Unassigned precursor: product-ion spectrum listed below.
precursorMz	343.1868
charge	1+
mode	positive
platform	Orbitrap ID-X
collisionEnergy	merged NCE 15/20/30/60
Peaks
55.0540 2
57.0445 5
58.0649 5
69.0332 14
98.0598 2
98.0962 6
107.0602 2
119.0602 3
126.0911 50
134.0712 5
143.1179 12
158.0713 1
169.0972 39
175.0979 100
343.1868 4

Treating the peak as [M+H]+ leaves a neutral of 343.1868 - 1.0073 = 342.1795 Da.
Note: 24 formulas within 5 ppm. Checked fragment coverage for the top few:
C12H23ClN10 -0.1 ppm, 52%
C16H26N2O6 +1.3 ppm, 57%
C17H22N6O2 -2.6 ppm, 100%
C15H21F3N6 +4.5 ppm, 53%
m/z 175.0979 fits C17H22N6O2 (as C9H11N4+) and rules out C16H26N2O6.
Going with C17H22N6O2 here - most fragments fit it, -2.6 ppm off, RDBE 10.
Fragment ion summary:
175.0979 C9H11N4+, loss of C8H12N2O2
169.0972 C8H13N2O2+, loss of C9H10N4
143.1179 C7H15N2O+, loss of C10H8N4O
126.0911 C7H12NO+, loss of C10H11N5O
98.0962 C6H12N+, loss of C11H11N5O2
69.0332 C4H5O+, loss of C13H18N6O
57.0445 C2H5N2+, loss of C15H18N4O2
Cleaved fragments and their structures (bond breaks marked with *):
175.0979 *Nc1cccc(-c2n[nH]c(C)n2)c1
169.0972 *C(=O)NC(C)CN1CCCC1=O
143.1179 *NC(C)CN1CCCC1=O
126.0911 *C(C)CN1CCCC1=O
Best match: Cc1nc(-c2cccc(NC(=O)NC(C)CN3CCCC3=O)c2)n[nH]1 [C17H22N6O2]
Note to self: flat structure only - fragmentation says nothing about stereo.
